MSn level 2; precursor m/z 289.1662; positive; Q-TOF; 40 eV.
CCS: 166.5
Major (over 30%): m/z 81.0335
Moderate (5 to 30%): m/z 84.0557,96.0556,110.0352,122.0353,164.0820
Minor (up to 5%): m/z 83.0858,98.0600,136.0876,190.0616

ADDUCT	[M+H]+
FORMULA	C15H20N4O2
SMILES	O=C(NCc1ccoc1)Nc1ccnn1C1CCCCC1
